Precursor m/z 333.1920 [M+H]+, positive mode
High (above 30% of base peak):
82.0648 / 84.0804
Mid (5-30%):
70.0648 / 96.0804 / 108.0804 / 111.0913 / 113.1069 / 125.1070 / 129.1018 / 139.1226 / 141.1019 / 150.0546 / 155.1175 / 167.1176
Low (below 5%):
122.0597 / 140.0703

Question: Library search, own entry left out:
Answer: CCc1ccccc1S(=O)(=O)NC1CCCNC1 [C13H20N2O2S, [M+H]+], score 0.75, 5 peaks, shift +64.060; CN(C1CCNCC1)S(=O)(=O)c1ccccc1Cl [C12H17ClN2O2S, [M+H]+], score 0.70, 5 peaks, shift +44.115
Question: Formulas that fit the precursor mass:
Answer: C17H24N4O3 (-0.4 ppm), C17H32O2S2 (+1.1 ppm), C9H26ClFN8O2 (-1.2 ppm), C12H25ClN8O (+2.2 ppm), C10H21FN10O2 (+4.3 ppm); 15 CHNOPSFCl formulas within 5 ppm
Question: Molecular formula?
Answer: C17H24N4O3
Question: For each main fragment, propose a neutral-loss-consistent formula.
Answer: 167.1176 C9H15N2O+; 155.1175 C8H15N2O+; 150.0546 C8H8NO2+; 141.1019 C7H13N2O+; 139.1226 C8H15N2+; 84.0804 C5H10N+; 82.0648 C5H8N+; 70.0648 C4H8N+
Question: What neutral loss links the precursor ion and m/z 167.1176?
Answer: C8H10N2O2
Question: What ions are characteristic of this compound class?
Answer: 84.0804 = tetrahydropyridinium (piperidine type)
Question: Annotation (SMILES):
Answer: COc1cncc(C(=O)NC2CN(C3CCCN(C)C3=O)C2)c1C
Question: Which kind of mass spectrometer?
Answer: Orbitrap ID-X
Question: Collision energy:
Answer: NCE 45%
